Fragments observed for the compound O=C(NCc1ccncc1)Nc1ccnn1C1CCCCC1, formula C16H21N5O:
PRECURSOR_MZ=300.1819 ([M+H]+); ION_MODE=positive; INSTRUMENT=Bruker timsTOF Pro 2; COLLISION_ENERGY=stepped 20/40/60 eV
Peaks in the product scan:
abundant, above 30% of base peak: 135.056,218.104 | less abundant, 5-30%: 93.058,300.183,84.056,166.134,92.050,109.077,110.036 | low abundance, below 5%: 80.050,107.061
